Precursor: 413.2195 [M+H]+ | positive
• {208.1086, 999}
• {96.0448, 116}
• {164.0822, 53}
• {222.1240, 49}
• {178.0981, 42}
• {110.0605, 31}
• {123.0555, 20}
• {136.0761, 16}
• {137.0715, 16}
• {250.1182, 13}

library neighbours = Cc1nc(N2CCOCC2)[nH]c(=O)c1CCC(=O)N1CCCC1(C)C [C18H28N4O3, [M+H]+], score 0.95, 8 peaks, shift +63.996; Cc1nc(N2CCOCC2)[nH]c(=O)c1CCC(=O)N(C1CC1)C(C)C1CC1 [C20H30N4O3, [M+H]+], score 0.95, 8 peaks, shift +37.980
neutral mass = 412.2111
formula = C22H28N4O4
fragments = 208.1086 C10H14N3O2+; 164.0822 C8H10N3O+; 96.0448 C5H6NO+
groups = amide, methoxy, benzene ring, morpholine, pyrimidine
smiles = c1(OC)ccc2c(c1)CCCN2C(=O)CCc1c(C)nc(N2CCOCC2)[nH]c1=O
instrument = Bruker timsTOF Pro 2
collision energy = 60 eV
ccs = 210.0
